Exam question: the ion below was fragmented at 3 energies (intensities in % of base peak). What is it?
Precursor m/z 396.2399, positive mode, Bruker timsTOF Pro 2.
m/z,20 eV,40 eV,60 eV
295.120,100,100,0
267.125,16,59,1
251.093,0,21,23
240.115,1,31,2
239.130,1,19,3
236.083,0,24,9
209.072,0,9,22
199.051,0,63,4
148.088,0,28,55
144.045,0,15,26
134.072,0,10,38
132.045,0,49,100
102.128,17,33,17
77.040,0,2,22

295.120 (C16H15N4O2+) is most intense at low collision energy but is overtaken by 132.045 (C8H6NO+) at high collision energy.
adduct	[M+H]+
fragments	295.120 C16H15N4O2+, 267.125 C15H15N4O+, 251.093 C14H11N4O+, 240.115 C14H14N3O+, 239.130 C14H15N4+, 236.083 C14H10N3O+, 199.051 C11H7N2O2+, 148.088 C8H10N3+
formula	C22H29N5O2
smiles	CCCN(C(=O)c1ccccc1NCc1cc(-c2cnn(C)c2C)no1)C(C)C
name	2-({[3-(1,5-dimethyl-1H-pyrazol-4-yl)-1,2-oxazol-5-yl]methyl}amino)-N-(propan-2-yl)-N-propylbenzamide
